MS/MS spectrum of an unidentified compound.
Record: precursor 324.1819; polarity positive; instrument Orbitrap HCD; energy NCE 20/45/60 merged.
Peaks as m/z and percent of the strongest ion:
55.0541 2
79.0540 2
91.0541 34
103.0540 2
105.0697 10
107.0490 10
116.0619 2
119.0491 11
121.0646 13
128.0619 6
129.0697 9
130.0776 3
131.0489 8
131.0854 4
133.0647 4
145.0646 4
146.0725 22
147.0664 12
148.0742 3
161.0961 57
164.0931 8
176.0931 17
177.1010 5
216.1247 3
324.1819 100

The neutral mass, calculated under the [M+H]+ assumption, is 324.1819 - 1.0073 = 323.1746 Da.
Even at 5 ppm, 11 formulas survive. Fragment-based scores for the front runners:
C18H21N5O 0.0 ppm, 99%
C15H22FN5O2 -3.5 ppm, 99%
C17H25NO5 +4.2 ppm, 81%
Candidate C18H21N5O preferred (0.0 ppm, RDBE 11); candidates such as C15H22FN5O2 achieve the same coverage only with more heteroatom kinds.
Product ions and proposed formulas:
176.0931 C8H10N5+, loss of C10H12O
161.0961 C11H13O+, loss of C7H9N5
147.0664 C7H7N4+, loss of C11H15NO
146.0725 C10H10O+, loss of C8H12N5
121.0646 C8H9O+, loss of C10H13N5
119.0491 C8H7O+, loss of C10H15N5
91.0541 C7H7+, loss of C11H15N5O; benzyl/tropylium
Assign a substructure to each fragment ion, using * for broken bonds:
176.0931 *CN(*)c1nc(C)nc2c1cnn2C
161.0961 *CCCC(*)c1cccc(OC)c1
147.0664 *c1nc(C)nc2c1cnn2C
146.0725 *CCC(*)c1cccc(OC)c1
Final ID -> n1c(C)nc(N2CCCC2c2cccc(OC)c2)c2cnn(C)c12 | C18H21N5O
